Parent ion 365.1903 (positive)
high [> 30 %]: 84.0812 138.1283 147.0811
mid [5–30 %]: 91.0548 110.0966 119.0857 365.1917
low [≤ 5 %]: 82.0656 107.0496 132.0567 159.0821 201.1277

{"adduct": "[M+H]+", "candidate_formulas": "C16H29FN2O4S (-0.5 ppm), C9H24ClF3N10 (+1.2 ppm), C19H28N2O3S (+2.6 ppm), C11H24N8O6 (+3.1 ppm), C10H25N10O3P (-5.1 ppm); 56 CHNOPSFCl formulas within 10 ppm", "formula": "C19H28N2O3S", "fragments": "147.0811 C10H11O+, 138.1283 C9H16N+, 119.0857 C9H11+, 110.0966 C7H12N+, 84.0812 C5H10N+", "groups": "tertiary amine, sulfonamide, benzene ring, piperidine", "smiles": "O=S(=O)(CCc1ccc2c(c1)CCO2)NC1CCN(CC2CC2)CC1", "instrument": "Bruker timsTOF Pro 2", "collision_energy": "40 eV", "ccs": "183.5"}
